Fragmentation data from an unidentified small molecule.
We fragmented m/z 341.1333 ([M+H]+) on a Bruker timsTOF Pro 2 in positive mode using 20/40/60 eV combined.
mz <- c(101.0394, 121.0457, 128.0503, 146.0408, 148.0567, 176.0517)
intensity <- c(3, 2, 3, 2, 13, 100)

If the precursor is [M+H]+, then M = 341.1333 - 1.0073 = 340.1260 Da.
Mass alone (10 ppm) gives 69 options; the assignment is C16H21FN2O3S, error +1.0 ppm, RDBE 7.
The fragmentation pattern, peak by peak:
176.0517 C10H7FNO+, loss of C6H15NO2S
148.0567 C9H7FN+, loss of C7H15NO3S
The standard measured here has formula C16H21FN2O3S and structure c1c(C(=O)N(C)C(C)CS(=O)(=O)CC)c2cc(F)ccc2n1C.
